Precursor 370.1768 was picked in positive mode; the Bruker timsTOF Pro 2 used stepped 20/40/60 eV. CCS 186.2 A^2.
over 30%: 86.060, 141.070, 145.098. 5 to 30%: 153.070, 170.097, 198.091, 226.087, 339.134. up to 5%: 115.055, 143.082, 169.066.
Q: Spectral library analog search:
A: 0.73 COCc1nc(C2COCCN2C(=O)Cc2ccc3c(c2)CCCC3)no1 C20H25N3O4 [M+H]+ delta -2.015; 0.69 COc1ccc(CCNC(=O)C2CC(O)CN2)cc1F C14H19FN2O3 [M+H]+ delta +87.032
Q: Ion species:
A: [M+H]+
Q: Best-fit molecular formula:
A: C20H23N3O4
Q: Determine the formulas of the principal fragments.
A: 339.134 C19H19N2O4+; 226.087 C14H12NO2+; 198.091 C13H12NO+; 170.097 C12H12N+; 153.070 C12H9+; 145.098 C6H13N2O2+; 141.070 C11H9+; 86.060 C4H8NO+
Q: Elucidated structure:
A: CNC(=O)C1COCCN1C(=O)CNC(=O)Cc1cccc2ccccc12
